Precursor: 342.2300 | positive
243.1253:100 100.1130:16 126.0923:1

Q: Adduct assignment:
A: [M+H]+
Q: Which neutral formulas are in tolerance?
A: C18H32ClN3O (-2.0 ppm), C13H29F2N5O3 (-3.3 ppm), C19H27N5O (+3.4 ppm), C16H33F2NO2S (+8.0 ppm); 17 CHNOPSFCl formulas within 10 ppm
Q: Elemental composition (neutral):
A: C19H27N5O
Q: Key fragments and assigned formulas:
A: 243.1253 C13H15N4O+; 100.1130 C6H14N+
Q: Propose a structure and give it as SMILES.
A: O=C(Nc1cc(C(C)(C)C)nn1-c1ccccn1)N1CCCCC1C
Q: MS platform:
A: Bruker timsTOF Pro 2
Q: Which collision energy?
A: 20 eV
Q: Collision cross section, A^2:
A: 191.3
